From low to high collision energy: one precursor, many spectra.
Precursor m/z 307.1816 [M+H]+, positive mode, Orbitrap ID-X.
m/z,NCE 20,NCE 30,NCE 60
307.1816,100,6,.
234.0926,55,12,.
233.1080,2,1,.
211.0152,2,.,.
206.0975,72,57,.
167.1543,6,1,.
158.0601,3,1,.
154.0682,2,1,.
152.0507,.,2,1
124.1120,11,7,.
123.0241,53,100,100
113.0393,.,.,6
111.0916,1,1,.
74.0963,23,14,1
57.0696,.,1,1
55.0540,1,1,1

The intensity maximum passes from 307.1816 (C17H24FN2O2+) at low energy to 123.0241 (C7H4FO+) at high energy.
Which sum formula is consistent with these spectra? C17H23FN2O2. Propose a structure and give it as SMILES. CCCCNC(=O)C1CCN(C(=O)c2ccccc2F)CC1.
